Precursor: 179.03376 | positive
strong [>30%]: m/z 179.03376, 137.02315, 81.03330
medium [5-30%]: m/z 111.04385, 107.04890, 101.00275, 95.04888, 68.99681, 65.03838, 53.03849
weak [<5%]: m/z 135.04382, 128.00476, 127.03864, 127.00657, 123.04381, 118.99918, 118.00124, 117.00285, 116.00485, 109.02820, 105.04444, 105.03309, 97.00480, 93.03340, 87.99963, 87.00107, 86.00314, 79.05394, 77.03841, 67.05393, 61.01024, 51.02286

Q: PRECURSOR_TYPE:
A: [M+H]+
Q: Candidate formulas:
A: C7H8F2OS (+0.5 ppm), C9H6O4 (-0.7 ppm), C4H7ClN4O2 (+4.1 ppm)
Q: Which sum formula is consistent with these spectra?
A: C9H6O4
Q: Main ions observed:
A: 135.04382 C8H7O2+, 77.03841 C6H5+
Q: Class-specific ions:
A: 77.03841 = phenyl
Q: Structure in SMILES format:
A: O=c1cc(O)c2ccc(O)cc2o1
Q: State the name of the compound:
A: 4,7-Dihydroxycoumarin
Q: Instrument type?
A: Orbitrap ID-X, MSn scans merged into one pseudo-MS2
Q: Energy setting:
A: merged NCE 20/40/45/60
